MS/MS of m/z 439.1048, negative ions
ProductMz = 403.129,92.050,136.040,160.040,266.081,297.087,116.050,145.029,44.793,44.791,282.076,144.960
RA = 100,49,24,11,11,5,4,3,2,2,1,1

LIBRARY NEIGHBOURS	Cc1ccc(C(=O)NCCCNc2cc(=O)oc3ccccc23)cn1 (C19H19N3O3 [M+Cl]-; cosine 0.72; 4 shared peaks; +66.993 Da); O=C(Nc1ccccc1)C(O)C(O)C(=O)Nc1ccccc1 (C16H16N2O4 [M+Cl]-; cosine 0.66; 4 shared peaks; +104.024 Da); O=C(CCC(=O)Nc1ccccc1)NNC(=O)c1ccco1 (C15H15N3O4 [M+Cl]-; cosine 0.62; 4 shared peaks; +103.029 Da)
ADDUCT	[M+Cl]-
FORMULA	C23H20N2O5
CLASS	Organic acids and derivatives > Carboxylic acids and derivatives > Amino acids, peptides, and analogues
NAME	bentiromide
SMILES	O=C(O)c1ccc(NC(=O)C(Cc2ccc(O)cc2)NC(=O)c2ccccc2)cc1
INSTRUMENT	Orbitrap ID-X, MSn scans merged into one pseudo-MS2
COLLISION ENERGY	merged NCE 15/20/40/60
